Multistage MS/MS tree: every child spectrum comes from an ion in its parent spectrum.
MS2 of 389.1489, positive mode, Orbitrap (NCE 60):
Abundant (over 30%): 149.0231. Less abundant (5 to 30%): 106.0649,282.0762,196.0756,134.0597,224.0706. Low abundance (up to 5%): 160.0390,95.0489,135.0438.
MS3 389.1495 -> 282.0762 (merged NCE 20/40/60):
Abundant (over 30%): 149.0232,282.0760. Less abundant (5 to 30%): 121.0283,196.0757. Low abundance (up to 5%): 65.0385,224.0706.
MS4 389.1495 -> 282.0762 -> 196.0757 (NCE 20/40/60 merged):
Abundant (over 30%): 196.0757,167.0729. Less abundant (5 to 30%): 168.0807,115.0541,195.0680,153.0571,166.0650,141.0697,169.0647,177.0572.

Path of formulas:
C23H21N2O4+ -(C7H9N)-> C16H12NO4+ -(C3H2O3)-> C13H10NO+
1. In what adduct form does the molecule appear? [M+H]+
2. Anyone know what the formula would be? C23H20N2O4
3. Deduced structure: Cc1ccc(C(=O)N(C)c2ccccc2)cc1NC(=O)c1ccc2c(c1)OCO2
